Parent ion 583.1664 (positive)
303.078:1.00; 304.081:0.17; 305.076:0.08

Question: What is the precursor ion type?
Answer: [2M+Na]+
Question: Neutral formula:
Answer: C13H16N2O3S
Question: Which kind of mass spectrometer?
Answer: Bruker timsTOF Pro 2
Question: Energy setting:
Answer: 40 eV
Question: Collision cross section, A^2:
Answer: 236.2
